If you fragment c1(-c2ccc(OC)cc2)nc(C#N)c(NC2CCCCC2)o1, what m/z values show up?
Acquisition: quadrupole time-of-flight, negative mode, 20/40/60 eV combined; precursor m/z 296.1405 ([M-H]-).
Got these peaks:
**30-100%** 213.055 [C11H7N3O2-]
**5-30%** 146.025 / 198.031 [C10H4N3O2-] / 296.141 [C17H18N3O2-]
CCS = 180.1
